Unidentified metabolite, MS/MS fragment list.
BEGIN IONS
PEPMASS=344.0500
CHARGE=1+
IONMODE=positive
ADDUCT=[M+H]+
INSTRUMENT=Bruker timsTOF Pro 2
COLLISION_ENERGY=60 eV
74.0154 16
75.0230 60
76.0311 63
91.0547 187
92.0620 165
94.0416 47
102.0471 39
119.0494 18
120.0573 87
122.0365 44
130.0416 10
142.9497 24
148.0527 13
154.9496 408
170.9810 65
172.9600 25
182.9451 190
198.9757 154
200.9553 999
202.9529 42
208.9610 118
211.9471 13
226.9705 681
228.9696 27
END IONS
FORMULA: C14H18BrNO4
SMILES: OCC1CN(Cc2cc3c(cc2Br)OCCO3)CC1O
